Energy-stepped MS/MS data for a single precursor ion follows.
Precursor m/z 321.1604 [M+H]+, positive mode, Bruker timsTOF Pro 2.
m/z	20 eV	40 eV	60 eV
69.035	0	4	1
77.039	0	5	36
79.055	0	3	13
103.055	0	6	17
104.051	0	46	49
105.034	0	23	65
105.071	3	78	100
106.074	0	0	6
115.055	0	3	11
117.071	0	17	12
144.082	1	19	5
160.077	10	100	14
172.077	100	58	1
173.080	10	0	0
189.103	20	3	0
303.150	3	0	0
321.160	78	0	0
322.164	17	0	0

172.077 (C11H10NO+) dominates at low energy and 105.071 (C8H9+) at high energy.
Fragments	189.103 C11H13N2O+; 172.077 C11H10NO+; 160.077 C10H10NO+; 144.082 C10H10N+; 117.071 C9H9+; 115.055 C9H7+; 105.071 C8H9+; 104.051 C7H6N+
Formula	C20H20N2O2
Smiles	c1cccc(-c2nc(CCNC(=O)Cc3ccccc3C)co2)c1
Name	2-(2-methylphenyl)-N-[2-(2-phenyl-1,3-oxazol-4-yl)ethyl]acetamide
